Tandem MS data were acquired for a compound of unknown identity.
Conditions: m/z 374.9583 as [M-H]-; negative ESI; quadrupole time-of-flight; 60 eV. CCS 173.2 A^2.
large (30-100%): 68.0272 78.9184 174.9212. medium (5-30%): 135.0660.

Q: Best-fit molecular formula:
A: C11H13BrN4O2S2
Q: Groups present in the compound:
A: sulfonamide; thiophene; aryl bromide
Q: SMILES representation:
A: Cc1cc(S(=O)(=O)NC2CCCn3ncnc32)sc1Br
Q: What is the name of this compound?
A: 5-bromo-4-methyl-N-{5H,6H,7H,8H-[1,2,4]triazolo[1,5-a]pyridin-8-yl}thiophene-2-sulfonamide
